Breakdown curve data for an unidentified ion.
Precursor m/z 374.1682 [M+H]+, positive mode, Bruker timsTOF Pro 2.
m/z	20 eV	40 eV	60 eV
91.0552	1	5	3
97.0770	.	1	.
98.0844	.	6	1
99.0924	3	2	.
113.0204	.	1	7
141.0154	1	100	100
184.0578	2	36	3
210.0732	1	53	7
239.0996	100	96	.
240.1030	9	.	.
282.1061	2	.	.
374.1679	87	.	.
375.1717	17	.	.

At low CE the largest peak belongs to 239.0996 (C12H13F2N2O+); by high CE, 141.0154 (C7H3F2O+) is largest.
{"fragments": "239.0996 C12H13F2N2O+; 210.0732 C11H10F2NO+; 184.0578 C9H8F2NO+; 141.0154 C7H3F2O+", "formula": "C20H21F2N3O2", "smiles": "O=C(CN1CCN(C(=O)c2c(F)cccc2F)CC1)NCc1ccccc1", "name": "N-benzyl-2-[4-(2,6-difluorobenzoyl)piperazin-1-yl]acetamide"}
